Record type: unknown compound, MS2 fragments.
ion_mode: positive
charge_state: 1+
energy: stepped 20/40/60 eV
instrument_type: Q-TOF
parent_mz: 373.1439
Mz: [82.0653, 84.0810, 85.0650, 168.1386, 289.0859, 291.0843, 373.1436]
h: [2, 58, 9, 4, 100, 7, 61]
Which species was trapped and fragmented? [M+H]+. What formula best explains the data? C16H24N2O6S. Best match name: methyl 5-{[1-(3-methylbutanoyl)piperidin-4-yl]sulfamoyl}furan-3-carboxylate. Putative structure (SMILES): COC(=O)c1coc(S(=O)(=O)NC2CCN(C(=O)CC(C)C)CC2)c1.
